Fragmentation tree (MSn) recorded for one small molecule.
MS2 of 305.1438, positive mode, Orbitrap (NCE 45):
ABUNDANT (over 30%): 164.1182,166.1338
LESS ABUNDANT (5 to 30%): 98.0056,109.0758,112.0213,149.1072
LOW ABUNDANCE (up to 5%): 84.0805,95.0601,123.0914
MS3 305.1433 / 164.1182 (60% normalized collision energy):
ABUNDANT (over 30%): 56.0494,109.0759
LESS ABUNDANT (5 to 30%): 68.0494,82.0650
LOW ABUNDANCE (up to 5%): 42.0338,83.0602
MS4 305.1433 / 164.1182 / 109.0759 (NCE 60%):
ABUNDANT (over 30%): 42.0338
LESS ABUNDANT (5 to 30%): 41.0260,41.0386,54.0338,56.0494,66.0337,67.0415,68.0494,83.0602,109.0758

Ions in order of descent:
C15H21N4OS+, minus C6H7NOS gives C9H14N3+, minus C3H5N gives C6H9N2+
1. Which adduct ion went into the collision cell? [M+H]+
2. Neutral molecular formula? C15H20N4OS
3. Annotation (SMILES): Cc1cc(C2CCN(C(=O)CCc3cncs3)CC2)n[nH]1
